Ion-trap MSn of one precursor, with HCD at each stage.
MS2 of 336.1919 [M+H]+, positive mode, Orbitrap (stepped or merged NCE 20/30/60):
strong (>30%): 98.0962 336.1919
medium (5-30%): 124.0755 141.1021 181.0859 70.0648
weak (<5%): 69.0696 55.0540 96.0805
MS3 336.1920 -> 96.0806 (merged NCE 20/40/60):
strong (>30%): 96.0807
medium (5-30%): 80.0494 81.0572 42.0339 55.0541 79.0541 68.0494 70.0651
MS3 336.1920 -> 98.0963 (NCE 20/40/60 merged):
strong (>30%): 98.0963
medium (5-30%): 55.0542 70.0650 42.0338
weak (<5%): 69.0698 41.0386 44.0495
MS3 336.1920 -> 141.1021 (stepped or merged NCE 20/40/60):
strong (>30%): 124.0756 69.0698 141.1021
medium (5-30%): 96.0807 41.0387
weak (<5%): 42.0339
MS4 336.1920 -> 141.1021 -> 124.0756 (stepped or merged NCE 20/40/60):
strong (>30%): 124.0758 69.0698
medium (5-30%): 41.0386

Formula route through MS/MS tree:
C17H26N3O4+ -(C11H16N2O4)-> C6H10N+
C17H26N3O4+ -(C11H14N2O4)-> C6H12N+
C17H26N3O4+ -(C10H13NO3)-> C7H13N2O+ -(H3N)-> C7H10NO+
Elemental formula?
C17H25N3O4
SMILES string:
COc1cc(C=NNC(=O)CN2CCCCC2)cc(OC)c1OC
